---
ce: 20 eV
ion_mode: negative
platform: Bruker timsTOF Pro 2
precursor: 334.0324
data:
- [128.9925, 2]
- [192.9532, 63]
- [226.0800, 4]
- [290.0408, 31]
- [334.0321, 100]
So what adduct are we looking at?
[M-H]-
Formula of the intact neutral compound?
C13H15ClFNO4S
Compound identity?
1-(3-chloro-5-fluorobenzenesulfonyl)-3-methylpiperidine-4-carboxylic acid
Structure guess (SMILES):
CC1CN(S(=O)(=O)c2cc(F)cc(Cl)c2)CCC1C(=O)O
